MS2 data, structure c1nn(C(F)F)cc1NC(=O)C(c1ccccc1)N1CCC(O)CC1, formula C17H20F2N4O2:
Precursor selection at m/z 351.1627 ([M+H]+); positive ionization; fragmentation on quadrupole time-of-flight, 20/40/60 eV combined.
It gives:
(351.1634,100) C17H21F2N4O2+,(222.0849,64) C11H10F2N3+,(190.1236,49),(144.0375,30) C5H4F2N3+,(91.0548,13) C7H7+,(94.0405,8) C4H4N3+,(250.0800,7) C12H10F2N3O+,(102.0918,6) C5H12NO+
